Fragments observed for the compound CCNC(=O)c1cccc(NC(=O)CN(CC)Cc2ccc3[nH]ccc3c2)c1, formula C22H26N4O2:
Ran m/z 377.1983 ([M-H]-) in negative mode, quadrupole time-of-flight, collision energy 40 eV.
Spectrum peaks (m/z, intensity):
Mass | int | Annotation
---: | ---: | ---:
92.051 | 2 | C6H6N-
163.088 | 52 | C9H11N2O-
177.104 | 7 | C10H13N2O-
248.141 | 100 | C13H18N3O2-
CCS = 187.6
